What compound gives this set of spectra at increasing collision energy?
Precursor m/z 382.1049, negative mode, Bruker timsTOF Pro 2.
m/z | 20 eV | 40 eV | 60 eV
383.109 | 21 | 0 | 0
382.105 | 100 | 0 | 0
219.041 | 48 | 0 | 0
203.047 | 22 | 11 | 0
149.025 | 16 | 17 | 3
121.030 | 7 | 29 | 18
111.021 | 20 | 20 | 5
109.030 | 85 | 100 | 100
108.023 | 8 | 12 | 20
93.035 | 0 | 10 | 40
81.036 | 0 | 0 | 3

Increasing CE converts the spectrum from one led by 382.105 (C19H16N3O6-) to one led by 109.030 (C6H5O2-).
adduct	[M-H]-
formula	C19H17N3O6
smiles	COc1ccc(-c2nonc2NC(=O)C2COc3ccccc3O2)cc1OC
name	N-[4-(3,4-dimethoxyphenyl)-1,2,5-oxadiazol-3-yl]-2,3-dihydro-1,4-benzodioxine-2-carboxamide
